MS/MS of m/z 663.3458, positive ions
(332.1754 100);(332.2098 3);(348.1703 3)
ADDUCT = [2M+H]+
FORMULA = C21H21N3O
INSTRUMENT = Bruker timsTOF Pro 2
COLLISION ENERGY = 40 eV
CCS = 245.4
